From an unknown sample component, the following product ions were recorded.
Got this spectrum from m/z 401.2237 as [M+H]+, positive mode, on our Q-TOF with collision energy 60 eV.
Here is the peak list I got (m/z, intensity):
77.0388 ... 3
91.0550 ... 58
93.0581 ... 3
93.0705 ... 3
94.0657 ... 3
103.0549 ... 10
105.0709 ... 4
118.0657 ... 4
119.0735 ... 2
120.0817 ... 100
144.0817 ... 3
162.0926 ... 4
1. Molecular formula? C26H28N2O2
2. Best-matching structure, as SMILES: CC(=O)Nc1cccc(C(C)N(Cc2ccccc2)C(=O)CCc2ccccc2)c1
